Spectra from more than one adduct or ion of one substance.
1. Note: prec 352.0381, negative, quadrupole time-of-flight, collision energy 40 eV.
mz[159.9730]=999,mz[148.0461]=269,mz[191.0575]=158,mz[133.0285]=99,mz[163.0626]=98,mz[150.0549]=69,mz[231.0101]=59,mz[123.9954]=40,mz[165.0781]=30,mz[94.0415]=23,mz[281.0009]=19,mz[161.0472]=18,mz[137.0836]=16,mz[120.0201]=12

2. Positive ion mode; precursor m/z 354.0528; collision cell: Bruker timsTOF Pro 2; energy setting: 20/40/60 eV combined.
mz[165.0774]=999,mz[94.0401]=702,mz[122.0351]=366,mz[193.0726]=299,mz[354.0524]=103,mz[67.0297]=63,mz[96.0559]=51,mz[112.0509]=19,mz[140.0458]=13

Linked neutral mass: 353.0454 from 352.0381 as [M-H]-; 353.0455 from 354.0528 as [M+H]+
What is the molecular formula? C14H13Cl2N5O2
Determine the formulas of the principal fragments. from the [M-H]- precursor, 231.0101 C9H9Cl2N2O-; 191.0575 C8H7N4O2-; 163.0626 C7H7N4O-; 159.9730 C6H4Cl2N-; 123.9954 C6H3ClN-
Molecular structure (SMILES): CN(CC(=O)Nc1ccc(Cl)c(Cl)c1)C(=O)c1nccnc1N
What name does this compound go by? 2-[1-(3-aminopyrazin-2-yl)-N-methylformamido]-N-(3,4-dichlorophenyl)acetamide
